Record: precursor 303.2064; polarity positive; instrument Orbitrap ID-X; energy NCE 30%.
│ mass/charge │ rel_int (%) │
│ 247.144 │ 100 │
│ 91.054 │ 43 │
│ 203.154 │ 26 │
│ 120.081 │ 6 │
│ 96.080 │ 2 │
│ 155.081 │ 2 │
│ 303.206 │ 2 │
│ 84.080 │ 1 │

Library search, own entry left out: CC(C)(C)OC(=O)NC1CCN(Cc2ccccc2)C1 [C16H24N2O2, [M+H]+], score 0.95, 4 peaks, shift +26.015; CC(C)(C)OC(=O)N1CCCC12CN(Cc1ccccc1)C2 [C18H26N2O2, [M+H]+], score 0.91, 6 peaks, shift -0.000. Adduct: [M+H]+. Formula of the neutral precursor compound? C18H26N2O2. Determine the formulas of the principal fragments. 247.144 C14H19N2O2+; 203.154 C13H19N2+; 91.054 C7H7+. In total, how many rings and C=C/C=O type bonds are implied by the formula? 7. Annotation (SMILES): c1ccc(CN2CC3(CCN(C(=O)OC(C)(C)C)C3)C2)cc1. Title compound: tert-butyl 2-benzyl-2,6-diazaspiro[3.4]octane-6-carboxylate.
